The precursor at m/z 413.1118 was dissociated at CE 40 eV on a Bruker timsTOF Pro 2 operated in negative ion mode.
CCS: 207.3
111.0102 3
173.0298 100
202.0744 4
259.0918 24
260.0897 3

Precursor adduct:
[M-H]-
Elemental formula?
C20H22N4O2S2
Give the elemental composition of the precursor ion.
C20H21N4O2S2-
Predicted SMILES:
Cc1cnc(CNC(=O)Cc2sc(N3CCOCC3)nc2-c2ccccc2)s1
